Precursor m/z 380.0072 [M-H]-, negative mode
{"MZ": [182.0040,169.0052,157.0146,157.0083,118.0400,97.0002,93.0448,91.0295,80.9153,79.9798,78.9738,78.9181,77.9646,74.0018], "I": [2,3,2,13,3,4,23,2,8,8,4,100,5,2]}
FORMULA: C15H16BrN3O2S
DIAGNOSTIC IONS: 78.9181 = bromide
SMILES: NS(=O)(=O)c1cccnc1NCC1(c2ccccc2Br)CC1
INSTRUMENT: Bruker timsTOF Pro 2
COLLISION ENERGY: 60 eV
CCS: 174.5
